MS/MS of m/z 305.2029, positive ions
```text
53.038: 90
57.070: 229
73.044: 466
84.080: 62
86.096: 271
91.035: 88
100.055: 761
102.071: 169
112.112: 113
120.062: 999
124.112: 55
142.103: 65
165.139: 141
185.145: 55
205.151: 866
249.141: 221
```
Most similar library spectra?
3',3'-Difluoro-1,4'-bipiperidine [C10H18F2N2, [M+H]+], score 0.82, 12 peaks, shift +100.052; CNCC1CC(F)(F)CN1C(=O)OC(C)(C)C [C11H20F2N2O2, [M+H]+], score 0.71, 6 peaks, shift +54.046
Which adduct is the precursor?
[M+H]+
Mass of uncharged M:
304.1962
Formulas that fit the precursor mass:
C20H29Cl (-0.5 ppm), C18H25FN2O (+1.7 ppm), C15H26F2N2O2 (-2.0 ppm); 7 CHNOPSFCl formulas within 5 ppm
Which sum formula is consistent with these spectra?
C15H26F2N2O2
Hallmark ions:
57.070 = butyl cation
Tentative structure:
CC(C)(C)OC(=O)N1CCC(N2CCCCC2)C(F)(F)C1
Instrument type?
Orbitrap ID-X
Energy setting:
NCE 60
